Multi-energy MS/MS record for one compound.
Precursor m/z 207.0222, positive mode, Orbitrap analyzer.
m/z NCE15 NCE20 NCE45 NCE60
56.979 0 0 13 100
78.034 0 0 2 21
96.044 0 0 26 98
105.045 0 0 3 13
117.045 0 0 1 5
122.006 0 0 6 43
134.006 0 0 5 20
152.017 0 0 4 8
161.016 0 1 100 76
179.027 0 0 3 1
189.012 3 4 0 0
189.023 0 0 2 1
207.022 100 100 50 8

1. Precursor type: [M+H]+
2. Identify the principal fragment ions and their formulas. 161.016 C8H5N2S+; 78.034 C5H4N+
3. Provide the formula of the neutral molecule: C9H6N2O2S
4. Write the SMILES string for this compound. O=C(O)c1csc(-c2ccccn2)n1
